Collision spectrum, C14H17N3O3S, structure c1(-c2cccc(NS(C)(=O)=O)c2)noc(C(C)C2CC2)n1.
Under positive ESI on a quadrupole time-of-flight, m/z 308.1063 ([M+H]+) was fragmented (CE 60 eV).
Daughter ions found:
69.0699:19[C5H9+] 79.0422:18 90.0353:18[C6H4N+] 91.0421:100[C6H5N+] 92.0500:16[C6H6N+] 105.0452:84[C6H5N2+] 118.0540:18[C7H6N2+] 133.0639:37 170.0719:19[C10H8N3+] 182.0846:14 199.0755:27 212.0800:23[C12H10N3O+]
